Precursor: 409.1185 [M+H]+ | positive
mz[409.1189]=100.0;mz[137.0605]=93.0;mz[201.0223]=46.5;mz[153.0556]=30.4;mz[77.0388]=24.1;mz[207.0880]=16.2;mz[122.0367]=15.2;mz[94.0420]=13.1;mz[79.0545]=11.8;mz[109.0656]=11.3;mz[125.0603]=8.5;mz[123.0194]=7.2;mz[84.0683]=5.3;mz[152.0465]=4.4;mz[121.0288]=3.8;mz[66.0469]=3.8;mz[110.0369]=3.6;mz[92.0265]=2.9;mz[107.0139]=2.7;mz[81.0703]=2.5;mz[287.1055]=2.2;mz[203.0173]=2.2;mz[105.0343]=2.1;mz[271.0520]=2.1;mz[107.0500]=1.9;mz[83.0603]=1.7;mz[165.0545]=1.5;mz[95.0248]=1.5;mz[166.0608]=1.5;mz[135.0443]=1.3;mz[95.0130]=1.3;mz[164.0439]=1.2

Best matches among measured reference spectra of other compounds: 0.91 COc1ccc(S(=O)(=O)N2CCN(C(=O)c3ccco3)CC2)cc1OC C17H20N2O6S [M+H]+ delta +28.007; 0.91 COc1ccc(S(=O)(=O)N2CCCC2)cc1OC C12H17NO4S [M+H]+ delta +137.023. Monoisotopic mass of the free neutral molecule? 408.1104. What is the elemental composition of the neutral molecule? C17H20N4O6S. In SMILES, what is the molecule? COc1ccc(S(=O)(=O)N2CCN(C(=O)c3ccc(=O)[nH]n3)CC2)cc1OC. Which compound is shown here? 6-[4-(3,4-dimethoxybenzenesulfonyl)piperazine-1-carbonyl]-2,3-dihydropyridazin-3-one. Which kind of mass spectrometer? Bruker timsTOF Pro 2. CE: 20/40/60 eV combined. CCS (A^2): 194.8.
